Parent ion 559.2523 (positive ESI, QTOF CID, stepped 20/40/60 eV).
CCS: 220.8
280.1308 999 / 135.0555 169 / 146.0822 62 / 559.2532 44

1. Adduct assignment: [2M+H]+
2. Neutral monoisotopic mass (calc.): 279.1219
3. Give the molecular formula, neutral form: C13H17N3O4
4. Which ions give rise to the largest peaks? 280.1308 C13H18N3O4+; 146.0822 C6H12NO3+; 135.0555 C7H7N2O+
5. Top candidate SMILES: Cc1ncc(C(=O)N2CCOCC2CC(=O)O)c(C)n1
6. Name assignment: 2-[4-(2,4-dimethylpyrimidine-5-carbonyl)morpholin-3-yl]acetic acid
